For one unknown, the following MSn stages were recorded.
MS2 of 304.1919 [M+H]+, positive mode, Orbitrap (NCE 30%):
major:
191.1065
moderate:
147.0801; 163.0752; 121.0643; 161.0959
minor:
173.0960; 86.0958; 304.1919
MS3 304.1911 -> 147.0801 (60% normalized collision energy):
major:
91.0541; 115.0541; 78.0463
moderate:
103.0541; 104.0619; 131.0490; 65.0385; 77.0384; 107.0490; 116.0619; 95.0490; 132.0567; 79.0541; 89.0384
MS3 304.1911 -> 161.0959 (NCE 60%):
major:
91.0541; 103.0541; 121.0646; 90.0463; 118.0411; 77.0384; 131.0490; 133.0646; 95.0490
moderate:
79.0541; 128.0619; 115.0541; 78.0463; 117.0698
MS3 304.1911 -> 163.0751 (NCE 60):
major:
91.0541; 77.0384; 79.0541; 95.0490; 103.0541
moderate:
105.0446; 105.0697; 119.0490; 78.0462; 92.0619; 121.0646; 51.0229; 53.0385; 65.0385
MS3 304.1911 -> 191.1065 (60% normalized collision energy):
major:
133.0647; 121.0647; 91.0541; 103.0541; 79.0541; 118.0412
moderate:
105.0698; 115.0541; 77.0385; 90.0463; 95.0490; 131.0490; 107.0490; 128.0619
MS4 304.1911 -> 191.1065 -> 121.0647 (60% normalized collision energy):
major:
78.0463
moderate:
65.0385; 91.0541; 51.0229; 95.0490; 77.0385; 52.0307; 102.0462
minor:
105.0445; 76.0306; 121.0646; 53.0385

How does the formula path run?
C18H26NO3+ -(C8H15NO2)-> C10H11O+
C18H26NO3+ -(C7H13NO2)-> C11H13O+
C18H26NO3+ -(C8H15NO)-> C10H11O2+
C18H26NO3+ -(C6H11NO)-> C12H15O2+ -(C4H6O)-> C8H9O+
1. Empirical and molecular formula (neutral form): C18H25NO3
2. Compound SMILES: c1(OC)ccc(C2(C(=O)N3CCCCC3)CCOCC2)cc1
